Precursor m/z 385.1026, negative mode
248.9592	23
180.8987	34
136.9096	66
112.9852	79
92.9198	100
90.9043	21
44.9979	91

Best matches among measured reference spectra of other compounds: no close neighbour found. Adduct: [M+HCOO]-. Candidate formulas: C12H25N2O3PS2 (-0.1 ppm), C19H17FN2OS (-0.5 ppm), C8H18Cl2N10O (+0.5 ppm); 46 CHNOPSFCl formulas within 5 ppm. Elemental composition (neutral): C19H17FN2OS. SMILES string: Cc1csc(-c2ccc(CNC(=O)Cc3cccc(F)c3)cc2)n1. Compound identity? 2-(3-FLUOROPHENYL)-N-{[4-(4-METHYL-1,3-THIAZOL-2-YL)PHENYL]METHYL}ACETAMIDE. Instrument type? Orbitrap ID-X, MSn scans merged into one pseudo-MS2. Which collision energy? NCE 15/20/40/60 merged.
